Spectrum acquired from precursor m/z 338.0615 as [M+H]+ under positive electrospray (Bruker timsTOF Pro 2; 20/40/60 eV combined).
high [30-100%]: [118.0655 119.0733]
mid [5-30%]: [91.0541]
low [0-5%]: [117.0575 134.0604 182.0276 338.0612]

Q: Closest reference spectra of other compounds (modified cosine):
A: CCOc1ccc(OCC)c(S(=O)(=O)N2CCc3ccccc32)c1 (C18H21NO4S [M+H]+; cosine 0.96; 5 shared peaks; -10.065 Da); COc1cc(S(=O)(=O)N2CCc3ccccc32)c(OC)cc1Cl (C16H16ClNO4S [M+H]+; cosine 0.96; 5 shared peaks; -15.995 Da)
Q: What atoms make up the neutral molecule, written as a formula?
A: C16H16ClNO3S
Q: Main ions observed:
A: 119.0733 C8H9N+, 118.0655 C8H8N+, 91.0541 C7H7+
Q: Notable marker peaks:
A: 91.0541 = benzyl/tropylium
Q: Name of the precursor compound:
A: 1-(5-chloro-2-ethoxybenzenesulfonyl)-2,3-dihydro-1H-indole
Q: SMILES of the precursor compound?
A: CCOc1ccc(Cl)cc1S(=O)(=O)N1CCc2ccccc21
